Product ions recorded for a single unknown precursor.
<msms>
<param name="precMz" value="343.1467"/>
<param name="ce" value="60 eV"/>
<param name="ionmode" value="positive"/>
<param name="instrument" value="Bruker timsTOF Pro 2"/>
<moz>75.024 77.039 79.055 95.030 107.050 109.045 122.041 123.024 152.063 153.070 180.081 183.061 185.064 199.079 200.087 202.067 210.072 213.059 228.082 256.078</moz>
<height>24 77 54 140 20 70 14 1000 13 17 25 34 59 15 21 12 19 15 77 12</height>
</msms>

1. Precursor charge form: [M+H]+
2. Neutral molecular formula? C19H19FN2O3
3. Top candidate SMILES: Cc1ccc(C(=O)NC2CCOC2)cc1NC(=O)c1ccccc1F
